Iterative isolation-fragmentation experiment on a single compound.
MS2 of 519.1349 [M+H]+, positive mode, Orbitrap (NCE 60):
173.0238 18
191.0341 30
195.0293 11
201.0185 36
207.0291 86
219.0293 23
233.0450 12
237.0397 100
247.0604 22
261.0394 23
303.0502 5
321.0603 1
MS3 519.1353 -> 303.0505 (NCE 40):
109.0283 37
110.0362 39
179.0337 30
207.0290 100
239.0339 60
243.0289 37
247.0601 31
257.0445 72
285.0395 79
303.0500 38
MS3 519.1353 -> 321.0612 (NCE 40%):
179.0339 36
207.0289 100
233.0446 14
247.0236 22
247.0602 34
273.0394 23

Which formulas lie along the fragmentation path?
C21H27O15+ -(C6H16O8)-> C15H11O7+
C21H27O15+ -(C6H14O7)-> C15H13O8+
{"formula": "C21H26O15", "class": "Coumarins and derivatives / Coumarin glycosides", "smiles": "O=c1ccc2c(O)c(C3OC(CO)C(O)C(O)C3O)c(O)c(OC3OC(CO)C(O)C(O)C3O)c2o1"}
